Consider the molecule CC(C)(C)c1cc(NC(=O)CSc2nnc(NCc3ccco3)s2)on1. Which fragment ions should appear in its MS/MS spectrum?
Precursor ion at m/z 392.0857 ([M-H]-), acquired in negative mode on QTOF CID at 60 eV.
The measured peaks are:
82.0167	999
124.0768	787
139.0877	600
121.0405	366
210.9883	167
89.9480	64
179.0825	62
87.9859	50
83.9909	47
112.9825	44
109.0264	41
156.0481	33
164.0822	29
211.0561	27
